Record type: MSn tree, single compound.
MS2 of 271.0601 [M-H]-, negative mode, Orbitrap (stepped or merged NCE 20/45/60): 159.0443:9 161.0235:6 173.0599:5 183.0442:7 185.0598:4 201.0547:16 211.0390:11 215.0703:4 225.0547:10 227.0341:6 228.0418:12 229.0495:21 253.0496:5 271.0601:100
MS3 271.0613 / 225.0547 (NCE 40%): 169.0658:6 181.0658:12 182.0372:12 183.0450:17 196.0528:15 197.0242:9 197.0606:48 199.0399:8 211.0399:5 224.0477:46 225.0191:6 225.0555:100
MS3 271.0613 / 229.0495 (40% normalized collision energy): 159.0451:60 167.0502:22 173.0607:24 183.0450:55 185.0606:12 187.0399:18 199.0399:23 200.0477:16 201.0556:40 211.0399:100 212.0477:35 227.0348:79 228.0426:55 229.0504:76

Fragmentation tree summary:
C15H11O5-, minus CH2O2 gives C14H9O3-
C15H11O5-, minus C2H2O gives C13H9O4-
Formula: C15H12O5
Name: Protosappanin A
Smiles: O=C1COc2cc(O)ccc2-c2cc(O)c(O)cc2C1
Reported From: Biancaea sappan, Biancaea decapetala
